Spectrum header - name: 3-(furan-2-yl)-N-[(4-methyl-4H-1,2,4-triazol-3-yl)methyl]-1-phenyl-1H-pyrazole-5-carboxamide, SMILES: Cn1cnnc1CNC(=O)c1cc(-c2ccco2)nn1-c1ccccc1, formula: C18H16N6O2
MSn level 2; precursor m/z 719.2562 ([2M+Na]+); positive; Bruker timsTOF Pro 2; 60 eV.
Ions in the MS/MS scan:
mass/charge | I | assignment
96.059 | 0.09 | 
122.026 | 0.44 | 
237.066 | 1.00 | C14H9N2O2+
319.128 | 0.08 | 
332.112 | 0.10 | 
